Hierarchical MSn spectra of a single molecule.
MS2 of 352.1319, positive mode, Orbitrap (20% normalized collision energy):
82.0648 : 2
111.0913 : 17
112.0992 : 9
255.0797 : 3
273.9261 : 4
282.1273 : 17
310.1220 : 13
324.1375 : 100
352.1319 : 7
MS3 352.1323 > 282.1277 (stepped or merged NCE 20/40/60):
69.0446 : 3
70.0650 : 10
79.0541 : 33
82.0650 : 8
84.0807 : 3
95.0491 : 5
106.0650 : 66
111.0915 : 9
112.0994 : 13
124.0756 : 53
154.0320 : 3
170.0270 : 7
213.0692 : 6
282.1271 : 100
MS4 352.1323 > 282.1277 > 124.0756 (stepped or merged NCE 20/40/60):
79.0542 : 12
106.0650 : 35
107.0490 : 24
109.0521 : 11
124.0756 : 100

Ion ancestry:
C16H22N3O4S+ -(C3H2O2)-> C13H20N3O2S+ -(C6H10N2OS)-> C7H10NO+
{"adduct": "[M+H]+", "formula": "C16H21N3O4S", "smiles": "CC(=O)Nc1cc(S(=O)(=O)N2CCN(C3CC3)C(=O)C2)ccc1C"}
